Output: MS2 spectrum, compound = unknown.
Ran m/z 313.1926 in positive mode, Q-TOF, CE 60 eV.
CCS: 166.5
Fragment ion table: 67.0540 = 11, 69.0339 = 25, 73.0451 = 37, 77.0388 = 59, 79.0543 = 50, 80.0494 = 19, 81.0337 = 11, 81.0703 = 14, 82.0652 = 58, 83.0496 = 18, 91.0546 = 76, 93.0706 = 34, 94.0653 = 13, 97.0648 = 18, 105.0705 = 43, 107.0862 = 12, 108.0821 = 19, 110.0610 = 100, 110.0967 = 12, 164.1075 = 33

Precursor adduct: [M+H]+
Exact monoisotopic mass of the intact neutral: 312.1849
Looking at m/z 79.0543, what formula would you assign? C6H7+
Write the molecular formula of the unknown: C16H25FN2O3
Ring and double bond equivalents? 5
Predicted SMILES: NC(=O)C1CCOC1CC1CCN(C(=O)C2(F)CCC2)CC1
